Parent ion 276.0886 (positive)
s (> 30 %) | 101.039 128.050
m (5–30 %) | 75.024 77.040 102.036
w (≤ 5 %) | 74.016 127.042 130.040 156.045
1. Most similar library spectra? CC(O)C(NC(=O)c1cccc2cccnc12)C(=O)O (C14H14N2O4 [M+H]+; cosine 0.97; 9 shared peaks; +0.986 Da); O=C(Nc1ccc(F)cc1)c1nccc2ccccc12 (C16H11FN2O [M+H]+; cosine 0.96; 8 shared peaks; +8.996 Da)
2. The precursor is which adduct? [M+H]+
3. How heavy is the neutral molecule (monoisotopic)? 275.0807
4. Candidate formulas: C12H10FN5O2 (-1.9 ppm), C6H18ClN5O3S (-2.1 ppm), C15H9N5O (+2.2 ppm), C13H14N3O2P (-3.8 ppm), C11H15ClFN3O2 (-8.6 ppm); 27 CHNOPSFCl formulas within 10 ppm
5. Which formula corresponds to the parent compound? C15H9N5O
6. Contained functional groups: benzene ring, pyridine
7. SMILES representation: c1cnc2c(-c3nc(-c4cnccn4)no3)cccc2c1
8. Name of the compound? 8-[3-(pyrazin-2-yl)-1,2,4-oxadiazol-5-yl]quinoline
9. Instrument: Bruker timsTOF Pro 2
10. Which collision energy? 60 eV
11. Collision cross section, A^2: 158.8
